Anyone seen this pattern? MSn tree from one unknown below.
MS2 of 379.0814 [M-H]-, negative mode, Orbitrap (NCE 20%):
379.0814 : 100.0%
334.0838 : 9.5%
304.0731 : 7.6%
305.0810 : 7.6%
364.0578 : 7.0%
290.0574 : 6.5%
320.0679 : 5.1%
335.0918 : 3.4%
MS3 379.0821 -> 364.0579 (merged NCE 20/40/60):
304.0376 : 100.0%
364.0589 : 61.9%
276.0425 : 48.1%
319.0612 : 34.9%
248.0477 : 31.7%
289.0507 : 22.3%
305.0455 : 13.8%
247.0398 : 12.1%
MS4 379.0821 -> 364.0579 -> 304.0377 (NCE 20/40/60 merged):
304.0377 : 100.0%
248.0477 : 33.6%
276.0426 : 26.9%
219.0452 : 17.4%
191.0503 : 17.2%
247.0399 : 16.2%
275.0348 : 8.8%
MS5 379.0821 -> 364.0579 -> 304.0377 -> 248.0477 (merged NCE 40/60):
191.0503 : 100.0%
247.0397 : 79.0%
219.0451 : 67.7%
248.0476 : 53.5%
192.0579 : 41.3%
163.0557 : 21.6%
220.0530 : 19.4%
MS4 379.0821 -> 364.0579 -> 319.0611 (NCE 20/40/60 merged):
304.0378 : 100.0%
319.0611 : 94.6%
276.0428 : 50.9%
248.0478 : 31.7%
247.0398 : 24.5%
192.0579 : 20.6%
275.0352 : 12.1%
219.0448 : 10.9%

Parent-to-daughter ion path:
C21H15O7- -(CH3)-> C20H12O7- -(C2H4O2)-> C18H8O5- -(C2O2)-> C16H8O3-
C21H15O7- -(CH3)-> C20H12O7- -(CHO2)-> C19H11O5-
Q: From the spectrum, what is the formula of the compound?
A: C21H16O7
Q: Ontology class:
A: Lignans, neolignans and related compounds / Arylnaphthalene lignans
Q: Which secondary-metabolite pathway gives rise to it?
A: Shikimates and Phenylpropanoids > Lignans > Arylnaphthalene and aryltetralin lignans
Q: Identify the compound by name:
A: Diphyllin
Q: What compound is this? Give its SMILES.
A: COc1cc2c(O)c3c(c(-c4ccc5c(c4)OCO5)c2cc1OC)C(=O)OC3
